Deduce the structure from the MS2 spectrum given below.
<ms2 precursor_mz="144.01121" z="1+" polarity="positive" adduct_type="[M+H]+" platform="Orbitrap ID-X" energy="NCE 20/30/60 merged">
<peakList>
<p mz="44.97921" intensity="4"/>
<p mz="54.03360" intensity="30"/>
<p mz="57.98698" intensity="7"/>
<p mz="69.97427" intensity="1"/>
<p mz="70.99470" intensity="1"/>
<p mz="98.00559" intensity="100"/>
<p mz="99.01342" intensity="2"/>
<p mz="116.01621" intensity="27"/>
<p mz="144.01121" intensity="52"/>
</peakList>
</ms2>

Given [M+H]+, one obtains M = 144.01121 - 1.0073 = 143.0039 Da.
One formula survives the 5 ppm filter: C5H5NO2S, -1.2 ppm off, RDBE 4.
Taking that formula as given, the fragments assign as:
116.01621 C4H6NOS+, loss of carbon monoxide (CO)
98.00559 C4H4NS+, loss of formic acid (or H2O + CO) (CH2O2)
Substructures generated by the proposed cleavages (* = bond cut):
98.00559 *Cc1nccs1
Record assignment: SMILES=O=C(O)Cc1nccs1; formula=C5H5NO2S
Caveat: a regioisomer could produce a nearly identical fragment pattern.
